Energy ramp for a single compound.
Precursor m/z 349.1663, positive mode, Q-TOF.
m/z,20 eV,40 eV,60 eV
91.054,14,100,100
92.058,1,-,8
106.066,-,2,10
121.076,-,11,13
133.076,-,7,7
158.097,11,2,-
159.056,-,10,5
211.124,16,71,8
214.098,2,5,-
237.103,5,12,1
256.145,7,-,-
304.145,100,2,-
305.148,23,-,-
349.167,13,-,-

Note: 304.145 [C19H18N3O+] is the top peak at low CE, replaced by 91.054 [C7H7+] once the energy is high.
ADDUCT	[M+H]+
FRAGMENTS	304.145 C19H18N3O+; 237.103 C15H13N2O+; 211.124 C14H15N2+; 121.076 C7H9N2+; 91.054 C7H7+
FORMULA	C20H20N4O2
SMILES	NC(=O)CN(Cc1ccccc1)c1cccc(NC(=O)c2ccc[nH]2)c1
